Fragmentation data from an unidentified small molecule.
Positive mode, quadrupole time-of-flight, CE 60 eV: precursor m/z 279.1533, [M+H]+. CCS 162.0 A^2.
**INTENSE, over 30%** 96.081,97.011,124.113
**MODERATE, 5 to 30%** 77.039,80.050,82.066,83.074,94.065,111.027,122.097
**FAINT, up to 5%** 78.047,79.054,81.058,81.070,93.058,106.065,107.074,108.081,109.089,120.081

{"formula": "C15H22N2OS", "smiles": "C12CCCCN1CCC2NC(=O)CCc1ccsc1"}
